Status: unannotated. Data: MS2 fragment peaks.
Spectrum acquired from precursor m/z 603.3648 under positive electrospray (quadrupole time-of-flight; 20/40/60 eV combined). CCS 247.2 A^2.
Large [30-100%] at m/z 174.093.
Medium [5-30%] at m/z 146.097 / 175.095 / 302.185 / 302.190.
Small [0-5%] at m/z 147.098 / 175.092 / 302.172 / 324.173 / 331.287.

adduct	[2M+H]+
formula	C17H23N3O2
groups	amide, lactam
smiles	CC1NC(=O)CCC1NC(=O)c1cc(C2CC2)[nH]c1C1CC1
